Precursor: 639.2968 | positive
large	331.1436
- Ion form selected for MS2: [2M+Na]+
- Which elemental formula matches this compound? C16H21FN2O3
- Which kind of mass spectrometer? Bruker timsTOF Pro 2
- Energy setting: 20/40/60 eV combined
- CCS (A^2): 241.1
